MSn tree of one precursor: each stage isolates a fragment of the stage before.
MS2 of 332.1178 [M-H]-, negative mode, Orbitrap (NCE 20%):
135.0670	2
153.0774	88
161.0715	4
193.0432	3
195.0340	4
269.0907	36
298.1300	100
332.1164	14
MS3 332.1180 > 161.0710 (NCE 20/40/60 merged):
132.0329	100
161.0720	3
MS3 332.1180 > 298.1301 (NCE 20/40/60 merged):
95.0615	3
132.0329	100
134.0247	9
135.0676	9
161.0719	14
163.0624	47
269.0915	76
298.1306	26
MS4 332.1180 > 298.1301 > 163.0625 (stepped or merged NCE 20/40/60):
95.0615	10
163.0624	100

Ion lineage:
C15H18N5O2S- -(H2S)-> C15H16N5O2-
formula	C15H19N5O2S
smiles	C(C)Oc1ccc(NC(=S)NNC(=O)c2cc(C)n(C)n2)cc1
